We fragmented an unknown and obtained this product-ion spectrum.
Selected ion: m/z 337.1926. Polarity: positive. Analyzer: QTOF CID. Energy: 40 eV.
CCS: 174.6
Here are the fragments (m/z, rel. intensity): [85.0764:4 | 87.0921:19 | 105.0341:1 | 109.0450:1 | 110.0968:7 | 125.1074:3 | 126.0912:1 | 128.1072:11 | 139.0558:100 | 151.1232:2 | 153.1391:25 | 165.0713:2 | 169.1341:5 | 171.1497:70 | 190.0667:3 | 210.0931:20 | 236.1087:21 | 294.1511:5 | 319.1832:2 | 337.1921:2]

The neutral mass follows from [M+H]+ as 337.1926 - 1.0073 = 336.1853 Da.
The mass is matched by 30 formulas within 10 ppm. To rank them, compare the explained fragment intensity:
C18H25FN2O3 +1.2 ppm, 100%
C12H26FN6O2P +4.3 ppm, 89%
C11H22F2N8O2 +5.8 ppm, 89%
Best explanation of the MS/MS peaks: C18H25FN2O3 (+1.2 ppm, RDBE 7).
Main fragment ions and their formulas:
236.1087 C13H15FNO2+, loss of C5H11NO
210.0931 C11H13FNO2+, loss of C7H13NO
171.1497 C9H19N2O+, loss of C9H7FO2
153.1391 C9H17N2+, loss of C9H9FO3
139.0558 C8H8FO+, loss of C10H18N2O2
128.1072 C7H14NO+, loss of C11H12FNO2
87.0921 C4H11N2+, loss of C14H15FO3
Assign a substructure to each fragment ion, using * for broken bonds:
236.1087 *CCN(CC*)C(=O)Cc1ccc(OC)c(F)c1
171.1497 *N1CCN(C2CCCC2O)CC1
153.1391 *C1CCCC1N1CCN(*)CC1
139.0558 *Cc1ccc(OC)c(F)c1
So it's COc1ccc(CC(=O)N2CCN(C3CCCC3O)CC2)cc1F, which fits C18H25FN2O3.
Because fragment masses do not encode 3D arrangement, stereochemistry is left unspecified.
